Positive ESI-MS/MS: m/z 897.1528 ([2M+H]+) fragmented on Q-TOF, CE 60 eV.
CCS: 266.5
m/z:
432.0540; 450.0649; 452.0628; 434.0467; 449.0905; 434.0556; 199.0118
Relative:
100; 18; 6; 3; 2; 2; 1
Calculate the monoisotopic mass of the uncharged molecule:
448.0721
What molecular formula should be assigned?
C18H17ClN6O4S
